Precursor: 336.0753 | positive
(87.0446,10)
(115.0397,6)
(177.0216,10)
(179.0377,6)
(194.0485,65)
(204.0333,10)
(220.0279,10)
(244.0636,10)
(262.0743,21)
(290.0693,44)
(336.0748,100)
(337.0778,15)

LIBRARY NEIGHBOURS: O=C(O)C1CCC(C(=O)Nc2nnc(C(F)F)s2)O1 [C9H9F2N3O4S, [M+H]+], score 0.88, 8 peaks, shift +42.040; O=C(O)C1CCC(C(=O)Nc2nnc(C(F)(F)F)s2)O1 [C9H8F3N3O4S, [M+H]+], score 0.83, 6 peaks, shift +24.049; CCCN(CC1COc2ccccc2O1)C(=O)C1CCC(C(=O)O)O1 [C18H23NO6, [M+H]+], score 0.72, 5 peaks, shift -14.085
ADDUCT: [M+H]+
FORMULA: C15H14ClN3O4
SMILES: O=C(O)C1CCC(C(=O)Nc2ccn(-c3ccc(Cl)cc3)n2)O1
INSTRUMENT: Bruker timsTOF Pro 2
COLLISION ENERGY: 20/40/60 eV combined
CCS: 176.0
